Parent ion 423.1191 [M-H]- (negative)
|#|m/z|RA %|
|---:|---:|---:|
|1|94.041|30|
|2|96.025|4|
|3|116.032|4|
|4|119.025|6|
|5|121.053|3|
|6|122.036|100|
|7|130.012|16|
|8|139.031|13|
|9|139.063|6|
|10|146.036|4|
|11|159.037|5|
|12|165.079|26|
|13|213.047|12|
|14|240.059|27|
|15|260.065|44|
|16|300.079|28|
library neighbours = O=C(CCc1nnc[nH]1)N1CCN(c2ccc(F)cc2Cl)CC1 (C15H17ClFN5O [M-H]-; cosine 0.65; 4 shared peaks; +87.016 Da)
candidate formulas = C18H16F4N6O2 (-1.7 ppm), C11H30ClN6O3PS2 (+4.0 ppm), C25H19F3O3 (-5.3 ppm), C14H25ClN6O5S (-7.5 ppm), C13H25FO14 (+8.4 ppm); 240 CHNOPSFCl formulas within 10 ppm
formula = C18H16F4N6O2
smiles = c1(-c2noc(C3(C(F)(F)F)CCN(C(=O)CCc4nnc[nH]4)C3)n2)ccc(F)cc1
instrument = Bruker timsTOF Pro 2
collision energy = 40 eV
ccs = 188.2
